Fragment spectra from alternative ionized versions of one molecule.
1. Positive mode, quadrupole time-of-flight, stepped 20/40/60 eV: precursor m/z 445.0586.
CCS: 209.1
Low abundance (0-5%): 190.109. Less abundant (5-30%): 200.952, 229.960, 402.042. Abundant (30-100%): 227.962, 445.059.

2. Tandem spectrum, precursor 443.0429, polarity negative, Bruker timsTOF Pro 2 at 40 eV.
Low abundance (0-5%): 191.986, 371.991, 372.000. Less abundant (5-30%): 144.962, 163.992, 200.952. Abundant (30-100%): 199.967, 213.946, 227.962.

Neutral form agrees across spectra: 444.0513 from 445.0586 as [M+H]+, 444.0502 from 443.0429 as [M-H]-.
{"formula": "C19H14Cl2N6O3", "fragments": "from the [M+H]+ precursor, 227.962 C9H4Cl2NO2+, 200.952 C8H3Cl2O2+, 190.109 C9H12N5+", "smiles": "CCn1nnnc1-c1cccc(NC(=O)CN2C(=O)c3cc(Cl)c(Cl)cc3C2=O)c1"}
